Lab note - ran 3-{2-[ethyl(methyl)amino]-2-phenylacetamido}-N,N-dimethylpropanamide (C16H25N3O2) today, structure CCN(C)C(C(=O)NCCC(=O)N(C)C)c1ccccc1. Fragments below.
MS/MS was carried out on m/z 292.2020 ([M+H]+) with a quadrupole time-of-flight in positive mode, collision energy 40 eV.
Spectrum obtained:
mz,intensity
72.044,4
91.054,6
100.076,9
118.065,13
120.081,13
148.113,100
160.076,2
205.134,2
